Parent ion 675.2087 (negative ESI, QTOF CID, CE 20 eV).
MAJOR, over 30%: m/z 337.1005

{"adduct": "[2M-H]-", "formula": "C16H16F2N2O4", "fragments": "337.1005 C16H15F2N2O4-", "rdbe": "9"}
